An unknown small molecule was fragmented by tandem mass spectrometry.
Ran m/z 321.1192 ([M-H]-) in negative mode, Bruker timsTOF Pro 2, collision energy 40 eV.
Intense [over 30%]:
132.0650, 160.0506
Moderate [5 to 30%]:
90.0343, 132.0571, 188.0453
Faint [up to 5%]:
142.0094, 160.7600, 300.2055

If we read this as [M-H]-, the neutral should be 321.1192 + 1.0073 = 322.1265 Da.
Accurate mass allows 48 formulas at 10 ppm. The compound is C14H18N4O5 (-3.9 ppm, 8 rings plus double bonds).
How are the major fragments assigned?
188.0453 C9H6N3O2-, loss of C5H11NO3
160.0506 C8H6N3O-, loss of C6H11NO4
132.0650 C5H10NO3-, loss of C9H7N3O2
132.0571 C7H6N3-, loss of C7H11NO5
90.0343 C6H4N-, loss of C8H13N3O5
Here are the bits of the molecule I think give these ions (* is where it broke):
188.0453 *C(=O)Cc1c(C)[nH]c2ccnn2c1=O
160.0506 *Cc1c(C)[nH]c2ccnn2c1=O
132.0650 *N(CCOC)CC(=O)O
What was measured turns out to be COCCN(CC(=O)O)C(=O)Cc1c(C)[nH]c2ccnn2c1=O, i.e. C14H18N4O5.
